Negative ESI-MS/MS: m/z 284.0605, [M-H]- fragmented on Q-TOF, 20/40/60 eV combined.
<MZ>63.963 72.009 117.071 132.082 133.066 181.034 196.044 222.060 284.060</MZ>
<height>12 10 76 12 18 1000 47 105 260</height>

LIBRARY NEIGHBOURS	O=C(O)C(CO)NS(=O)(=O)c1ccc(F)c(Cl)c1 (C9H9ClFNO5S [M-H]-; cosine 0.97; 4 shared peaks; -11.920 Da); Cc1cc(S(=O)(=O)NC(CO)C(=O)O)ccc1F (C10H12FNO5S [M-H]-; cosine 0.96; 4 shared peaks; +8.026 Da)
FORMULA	C12H15NO5S
FRAGMENTS	222.060 C11H12NO2S-; 196.044 C9H10NO2S-; 181.034 C9H9O2S-; 117.071 C9H9-
NAME	2-(2,3-dihydro-1H-indene-5-sulfonamido)-3-hydroxypropanoic acid
SMILES	O=C(O)C(CO)NS(=O)(=O)c1ccc2c(c1)CCC2
